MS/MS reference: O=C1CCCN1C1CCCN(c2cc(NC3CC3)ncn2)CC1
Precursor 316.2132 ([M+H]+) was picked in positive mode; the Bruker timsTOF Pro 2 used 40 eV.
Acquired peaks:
79.054 = 9 = C6H7+
81.070 = 15 = C6H9+
107.060 = 7
124.076 = 8 = C7H10NO+
149.083 = 6 = C7H9N4+
151.098 = 12 = C7H11N4+
163.098 = 33 = C8H11N4+
166.123 = 8 = C10H16NO+
177.114 = 96 = C9H13N4+
203.130 = 30 = C11H15N4+
231.161 = 100 = C13H19N4+
316.213 = 27 = C17H26N5O+
